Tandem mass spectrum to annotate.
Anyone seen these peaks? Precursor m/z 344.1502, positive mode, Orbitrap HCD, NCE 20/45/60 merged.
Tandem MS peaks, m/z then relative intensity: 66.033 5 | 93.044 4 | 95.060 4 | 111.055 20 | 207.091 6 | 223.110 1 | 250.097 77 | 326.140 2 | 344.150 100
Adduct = [M+H]+
Formula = C20H17N5O
Smiles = Cc1cncc(C(=O)Nc2cccc(-c3cn4cccc(C)c4n3)c2)n1
